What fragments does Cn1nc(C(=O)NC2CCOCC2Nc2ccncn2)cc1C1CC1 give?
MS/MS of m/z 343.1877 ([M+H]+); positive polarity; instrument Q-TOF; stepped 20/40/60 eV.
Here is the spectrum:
{{80.050, 3} <C5H6N+>, {83.049, 11} <C5H7O+>, {96.056, 10} <C4H6N3+>, {108.056, 10} <C5H6N3+>, {122.072, 2} <C6H8N3+>, {132.057, 2} <C7H6N3+>, {148.088, 9} <C8H10N3+>, {149.072, 100} <C8H9N2O+>, {160.088, 6} <C9H10N3+>, {178.098, 22} <C9H12N3O+>, {325.177, 43} <C17H21N6O+>, {343.189, 90} <C17H23N6O2+>}
